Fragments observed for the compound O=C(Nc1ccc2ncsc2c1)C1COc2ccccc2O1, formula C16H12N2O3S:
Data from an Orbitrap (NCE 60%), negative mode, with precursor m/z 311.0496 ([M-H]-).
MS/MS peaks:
93.0339	100
108.0210	3
109.0288	23
121.0288	60
